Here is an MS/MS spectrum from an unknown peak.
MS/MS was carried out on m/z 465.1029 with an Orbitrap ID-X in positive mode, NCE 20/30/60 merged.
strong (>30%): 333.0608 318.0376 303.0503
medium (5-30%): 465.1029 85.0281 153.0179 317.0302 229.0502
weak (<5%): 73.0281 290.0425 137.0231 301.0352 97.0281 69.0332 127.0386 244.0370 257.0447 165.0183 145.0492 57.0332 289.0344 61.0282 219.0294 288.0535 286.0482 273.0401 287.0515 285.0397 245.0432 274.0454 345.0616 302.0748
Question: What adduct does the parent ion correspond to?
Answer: [M+H]+
Question: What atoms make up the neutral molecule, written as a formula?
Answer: C21H20O12
Question: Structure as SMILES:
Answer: O=c1c(O)c(-c2ccc(O)c(OC3OC(CO)C(O)C(O)C3O)c2)oc2cc(O)cc(O)c12
Question: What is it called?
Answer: quercetin-3'-glucoside
Question: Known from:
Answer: Gossypium hirsutum, Gossypium arboreum
